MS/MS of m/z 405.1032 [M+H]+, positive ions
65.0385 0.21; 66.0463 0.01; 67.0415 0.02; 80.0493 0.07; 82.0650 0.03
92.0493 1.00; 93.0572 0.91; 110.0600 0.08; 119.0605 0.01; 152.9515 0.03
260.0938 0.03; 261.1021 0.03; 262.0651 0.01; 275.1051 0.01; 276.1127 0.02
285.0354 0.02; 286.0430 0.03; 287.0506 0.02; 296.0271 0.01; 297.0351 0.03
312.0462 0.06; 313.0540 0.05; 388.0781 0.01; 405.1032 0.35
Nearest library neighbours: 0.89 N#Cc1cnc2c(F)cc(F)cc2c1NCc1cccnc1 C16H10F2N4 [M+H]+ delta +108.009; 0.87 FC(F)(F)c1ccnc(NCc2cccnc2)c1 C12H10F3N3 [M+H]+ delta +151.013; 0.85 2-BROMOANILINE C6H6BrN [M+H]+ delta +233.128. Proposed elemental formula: C21H14ClFN6. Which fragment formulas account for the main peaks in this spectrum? 312.0462 C15H8ClFN5+; 92.0493 C6H6N+; 80.0493 C5H6N+. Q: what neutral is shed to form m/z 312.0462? C6H7N. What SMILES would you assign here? N#Cc1cnc2cnc(NCc3cccnc3)cc2c1Nc1ccc(F)c(Cl)c1. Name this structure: Tpl2 Kinase Inhibitor. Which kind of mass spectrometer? Orbitrap ID-X. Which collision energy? merged NCE 20/45/60.
